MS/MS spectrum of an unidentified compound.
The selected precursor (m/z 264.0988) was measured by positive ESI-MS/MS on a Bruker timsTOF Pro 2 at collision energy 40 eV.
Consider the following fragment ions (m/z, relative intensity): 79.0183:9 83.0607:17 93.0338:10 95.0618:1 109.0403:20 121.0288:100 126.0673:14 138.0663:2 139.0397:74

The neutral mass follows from [M+H]+ as 264.0988 - 1.0073 = 263.0915 Da.
20 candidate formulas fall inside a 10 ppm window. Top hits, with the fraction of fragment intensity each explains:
C12H13N3O4 +3.5 ppm, 100%
C10H15F2N3OS +4.3 ppm, 100%
C10H10FN7O -5.9 ppm, 100%
Tie-break: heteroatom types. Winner C12H13N3O4 (+3.5 ppm, RDBE 8); runner-up C10H10FN7O needs more element kinds.
Which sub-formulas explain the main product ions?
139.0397 C7H7O3+, loss of C5H7N3O
126.0673 C5H8N3O+, loss of C7H6O3
121.0288 C7H5O2+, loss of C5H9N3O2
109.0403 C5H5N2O+, loss of C7H9NO3
83.0607 C4H7N2+, loss of C8H7NO4
Fragment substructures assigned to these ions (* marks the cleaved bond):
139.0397 *Cc1cc(C(=O)O)c(C)o1
126.0673 *NC(=O)c1ccnn1C
121.0288 *Cc1cc(C(*)=O)c(C)o1
109.0403 *C(=O)c1ccnn1C
Best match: Cc1oc(CNC(=O)c2ccnn2C)cc1C(=O)O [C12H13N3O4]
